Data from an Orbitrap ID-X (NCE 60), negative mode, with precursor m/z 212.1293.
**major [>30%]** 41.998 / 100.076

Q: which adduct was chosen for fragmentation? [M-H]-. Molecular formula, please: C11H19NO3. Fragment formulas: 100.076 C5H10NO-, 41.998 CNO-. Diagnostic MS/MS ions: 41.998 = cyanate. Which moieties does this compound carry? carboxylic acid; amide; piperidine. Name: 1-(2,2-dimethylpropanoyl)piperidine-3-carboxylic acid. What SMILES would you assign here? CC(C)(C)C(=O)N1CCCC(C(=O)O)C1.
